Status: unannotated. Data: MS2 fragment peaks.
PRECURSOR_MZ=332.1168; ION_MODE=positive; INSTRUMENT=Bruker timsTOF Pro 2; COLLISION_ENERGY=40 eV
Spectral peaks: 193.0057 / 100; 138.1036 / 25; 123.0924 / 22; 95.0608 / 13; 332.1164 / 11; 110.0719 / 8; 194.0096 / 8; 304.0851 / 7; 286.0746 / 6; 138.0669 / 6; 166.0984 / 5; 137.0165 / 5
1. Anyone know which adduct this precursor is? [M+H]+
2. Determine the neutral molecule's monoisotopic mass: 331.1088
3. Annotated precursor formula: C17H19ClN3O2+
4. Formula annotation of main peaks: 193.0057 C10H6ClO2+; 138.1036 C7H12N3+; 123.0924 C7H11N2+
5. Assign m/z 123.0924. C7H11N2+
6. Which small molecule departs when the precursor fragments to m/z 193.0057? C7H13N3
7. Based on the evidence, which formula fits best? C17H18ClN3O2
8. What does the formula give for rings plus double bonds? 10
9. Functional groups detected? amide, benzene ring, furan, pyrazole, aryl chloride
10. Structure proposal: CCn1nc(C)c(NC(=O)c2oc3c(Cl)cccc3c2C)c1C
11. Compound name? 7-chloro-N-(1-ethyl-3,5-dimethyl-1H-pyrazol-4-yl)-3-methyl-1-benzofuran-2-carboxamide
